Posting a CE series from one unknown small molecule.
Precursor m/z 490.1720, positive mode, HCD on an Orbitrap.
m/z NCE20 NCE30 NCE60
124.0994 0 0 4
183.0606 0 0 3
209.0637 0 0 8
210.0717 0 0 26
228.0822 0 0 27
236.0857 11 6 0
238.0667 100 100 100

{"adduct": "[M+H]+", "fragments": "238.0667 C15H9FNO+; 236.0857 C11H14N3OS+; 210.0717 C14H9FN+", "formula": "C26H24FN5O2S", "smiles": "O=C(c1ccc2c(ccn2-c2ccc(F)cc2)c1)N1CC(N2CCN(C(=O)c3nccs3)CC2)C1"}
